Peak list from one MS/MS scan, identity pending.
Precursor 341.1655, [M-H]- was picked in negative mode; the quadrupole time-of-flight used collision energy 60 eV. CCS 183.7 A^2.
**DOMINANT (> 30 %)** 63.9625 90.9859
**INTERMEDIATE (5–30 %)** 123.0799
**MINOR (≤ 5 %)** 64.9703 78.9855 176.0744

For [M-H]- the neutral molecule weighs 341.1655 + 1.0073 = 342.1728.
My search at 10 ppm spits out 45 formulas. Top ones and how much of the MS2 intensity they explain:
C15H26N4O3S +0.6 ppm, 100%
C12H27FN4O4S -2.7 ppm, 100%
C9H27N8O2PS +3.6 ppm, 100%
Equal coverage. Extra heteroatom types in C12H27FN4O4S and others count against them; C15H26N4O3S stands (+0.6 ppm, RDBE 5).
Fragment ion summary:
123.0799 C8H11O-, loss of C7H14N4O2S
90.9859 C2H3O2S-, loss of C13H22N4O
64.9703 HO2S-, loss of C15H24N4O
63.9625 O2S-, loss of C15H25N4O
We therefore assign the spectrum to CC(C)c1nn(C)cc1NC(=O)N1CCC(C)(C)S(=O)(=O)CC1, a compound of formula C15H26N4O3S.
